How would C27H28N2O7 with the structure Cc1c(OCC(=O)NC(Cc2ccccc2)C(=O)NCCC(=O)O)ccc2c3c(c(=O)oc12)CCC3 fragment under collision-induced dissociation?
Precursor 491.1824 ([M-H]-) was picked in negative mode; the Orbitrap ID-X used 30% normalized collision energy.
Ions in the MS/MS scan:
- >30%: 215.0705
- 5-30%: 204.0656, 214.0865, 419.1617
- <5%: 71.0131, 74.0240, 88.0396, 203.0817, 218.0814, 227.0705, 229.0862, 235.1081, 253.0733, 272.0922, 362.1393
